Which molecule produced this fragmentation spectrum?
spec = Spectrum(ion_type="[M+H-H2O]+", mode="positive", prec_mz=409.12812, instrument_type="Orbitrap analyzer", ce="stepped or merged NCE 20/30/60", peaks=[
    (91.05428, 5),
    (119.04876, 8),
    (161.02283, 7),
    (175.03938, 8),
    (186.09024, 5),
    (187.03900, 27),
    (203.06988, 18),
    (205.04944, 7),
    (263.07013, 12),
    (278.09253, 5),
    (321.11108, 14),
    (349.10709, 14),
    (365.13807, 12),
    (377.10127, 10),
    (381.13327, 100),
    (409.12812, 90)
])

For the [M+H-H2O]+ case the neutral comes to 409.12812 + 17.0033 = 426.1314 Da.
How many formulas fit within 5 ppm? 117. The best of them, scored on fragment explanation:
C12H26F3N4O5PS +0.1 ppm, 94%
C23H22O8 -0.1 ppm, 98%
C14H24F2N6O3S2 -1.2 ppm, 95%
C16H22N6O6S -1.7 ppm, 98%
Candidate C23H22O8 preferred (-0.1 ppm, RDBE 13); candidates such as C16H22N6O6S achieve the same coverage only with more heteroatom kinds.
MS2 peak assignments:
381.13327 C22H21O6+, loss of carbon monoxide (CO)
349.10709 C21H17O5+, loss of C2H4O2
321.11108 C20H17O4+, loss of C3H4O3
203.06988 C12H11O3+, loss of C11H10O4
187.03900 C11H7O3+, loss of C12H14O4
Each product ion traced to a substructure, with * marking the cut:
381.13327 *c1cc(OC)c(OC)cc1C1(O)C(=O)c2ccc3c(c2OC1*)CC(C(=C)C)O3
203.06988 *Oc1c(C(*)=O)ccc2c1CC(C(=C)C)O2
The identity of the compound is C=C(C)C1Cc2c(ccc3c2OC2C(O)Oc4cc(OC)c(OC)cc4C2(O)C3=O)O1, formula C23H22O8.
